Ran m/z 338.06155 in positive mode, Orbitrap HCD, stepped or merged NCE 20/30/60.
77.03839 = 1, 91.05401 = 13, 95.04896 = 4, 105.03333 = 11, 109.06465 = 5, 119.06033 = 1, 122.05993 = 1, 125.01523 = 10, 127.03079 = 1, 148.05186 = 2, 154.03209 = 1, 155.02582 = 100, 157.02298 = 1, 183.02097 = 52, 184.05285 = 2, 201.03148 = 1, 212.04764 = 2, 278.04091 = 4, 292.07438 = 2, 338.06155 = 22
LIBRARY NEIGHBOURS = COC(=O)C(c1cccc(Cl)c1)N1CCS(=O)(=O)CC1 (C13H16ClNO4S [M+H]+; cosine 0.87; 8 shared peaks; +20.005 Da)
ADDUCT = [M+H]+
FORMULA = C16H16ClNO3S
DIAGNOSTIC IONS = 125.01523 = chlorobenzyl, 91.05401 = benzyl/tropylium
GROUPS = ester, methoxy, tertiary amine, thioether, benzene ring, aryl chloride
NAME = clopidogrel thiolactone
SMILES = COC(=O)C(c1ccccc1Cl)N1CCC2SC(=O)C=C2C1
